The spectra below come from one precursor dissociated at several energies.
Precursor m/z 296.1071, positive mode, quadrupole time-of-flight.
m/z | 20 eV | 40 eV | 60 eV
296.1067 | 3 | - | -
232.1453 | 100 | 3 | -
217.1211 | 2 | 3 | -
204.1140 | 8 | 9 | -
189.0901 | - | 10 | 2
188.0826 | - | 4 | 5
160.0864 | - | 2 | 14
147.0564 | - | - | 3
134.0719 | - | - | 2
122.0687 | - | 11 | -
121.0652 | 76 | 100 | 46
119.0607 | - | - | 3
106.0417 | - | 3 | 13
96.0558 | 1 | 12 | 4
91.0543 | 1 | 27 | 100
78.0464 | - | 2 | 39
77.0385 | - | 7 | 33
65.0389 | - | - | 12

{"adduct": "[M+H]+", "formula": "C13H17N3O3S", "smiles": "CCn1c(C)nnc1S(=O)(=O)Cc1cccc(OC)c1", "name": "4-ethyl-3-[(3-methoxyphenyl)methanesulfonyl]-5-methyl-4H-1,2,4-triazole"}
